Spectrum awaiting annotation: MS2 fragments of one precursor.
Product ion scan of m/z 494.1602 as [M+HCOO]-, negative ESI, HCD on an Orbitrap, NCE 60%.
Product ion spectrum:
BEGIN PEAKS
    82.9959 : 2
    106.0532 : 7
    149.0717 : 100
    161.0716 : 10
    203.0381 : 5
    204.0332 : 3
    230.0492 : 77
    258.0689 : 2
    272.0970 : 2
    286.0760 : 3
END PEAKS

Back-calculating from [M+HCOO]-, 494.1602 - 44.9982 yields a neutral mass of 449.1620 Da.
Taking C24H24ClN5O2 from the 98 candidates at 5 ppm (+0.3 ppm error, RDBE 15).
Peak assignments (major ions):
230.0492 C12H9ClN3-, loss of C13H16N2O4
203.0381 C11H8ClN2-, loss of C14H17N3O4
161.0716 C9H9N2O-, loss of C16H16ClN3O3
149.0717 C8H9N2O-, loss of C17H16ClN3O3
106.0532 C6H6N2-, loss of C19H19ClN3O4
Annotation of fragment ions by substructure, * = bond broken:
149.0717 *Nc1ccc(NC(C)=O)cc1
106.0532 *Nc1ccc(N*)cc1
Everything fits CC(=O)Nc1ccc(NC(=O)C2CCCN(c3ccc(-c4ccc(Cl)cc4)nn3)C2)cc1, a C24H24ClN5O2 molecule.
